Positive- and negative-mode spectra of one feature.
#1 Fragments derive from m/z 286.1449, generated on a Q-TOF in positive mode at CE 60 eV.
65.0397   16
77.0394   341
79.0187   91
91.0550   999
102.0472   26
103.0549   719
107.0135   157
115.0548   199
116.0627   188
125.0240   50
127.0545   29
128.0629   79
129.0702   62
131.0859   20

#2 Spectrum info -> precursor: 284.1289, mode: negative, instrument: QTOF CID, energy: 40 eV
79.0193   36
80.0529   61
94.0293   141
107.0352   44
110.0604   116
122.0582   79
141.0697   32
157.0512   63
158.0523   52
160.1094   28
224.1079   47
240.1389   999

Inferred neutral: 285.1376 from 286.1449 as [M+H]+; 285.1362 from 284.1289 as [M-H]-
{"formula": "C17H19NO3", "fragments": "from the [M-H]- precursor, 240.1389 C16H18NO-; 224.1079 C15H14NO-; 110.0604 C6H8NO-; 107.0352 C6H5NO-; 94.0293 C5H4NO-", "smiles": "CN(Cc1cc(C(=O)O)co1)CC1(c2ccccc2)CC1"}
